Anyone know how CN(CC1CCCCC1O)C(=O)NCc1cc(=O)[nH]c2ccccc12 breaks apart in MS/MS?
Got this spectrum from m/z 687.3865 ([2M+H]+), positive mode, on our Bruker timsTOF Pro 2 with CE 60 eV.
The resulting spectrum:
strong (>30%): 126.1278 [C8H16N+] 201.0670 [C11H9N2O2+] 326.1865 [C19H24N3O2+]
medium (5-30%): 95.0864 [C7H11+] 144.1391 [C8H18NO+] 145.1023 152.1076 [C9H14NO+] 175.0870 [C10H11N2O+] 232.1076 [C12H14N3O2+]
